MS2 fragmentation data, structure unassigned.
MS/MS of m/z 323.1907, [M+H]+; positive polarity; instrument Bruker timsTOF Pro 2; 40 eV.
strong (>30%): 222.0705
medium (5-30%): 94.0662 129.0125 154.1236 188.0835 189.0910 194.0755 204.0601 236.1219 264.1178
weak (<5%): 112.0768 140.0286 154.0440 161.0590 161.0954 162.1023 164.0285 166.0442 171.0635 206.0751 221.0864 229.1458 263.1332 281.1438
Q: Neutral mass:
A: 322.1827
Q: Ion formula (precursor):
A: C16H27N4OS+
Q: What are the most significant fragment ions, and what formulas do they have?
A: 264.1178 C13H18N3OS+, 222.0705 C10H12N3OS+, 204.0601 C10H10N3S+, 194.0755 C9H12N3S+, 94.0662 C6H8N+
Q: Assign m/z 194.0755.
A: C9H12N3S+
Q: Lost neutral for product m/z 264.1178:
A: C3H9N
Q: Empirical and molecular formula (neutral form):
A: C16H26N4OS
Q: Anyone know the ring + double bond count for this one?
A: 6
Q: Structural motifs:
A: amide; thioether; piperidine
Q: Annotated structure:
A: CCCNC(=O)C1CCCN(c2ccc(SC(C)C)nn2)C1
